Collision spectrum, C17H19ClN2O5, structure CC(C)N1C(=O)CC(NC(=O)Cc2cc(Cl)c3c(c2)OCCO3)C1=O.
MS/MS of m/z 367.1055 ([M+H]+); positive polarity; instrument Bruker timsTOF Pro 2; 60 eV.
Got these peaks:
185.014 (12), 183.022 (100), 165.010 (17), 157.006 (75), 155.028 (26), 138.996 (11), 127.032 (8), 115.051 (11), 111.000 (21), 98.024 (23), 97.039 (24), 91.055 (34), 75.022 (10), 70.029 (9)
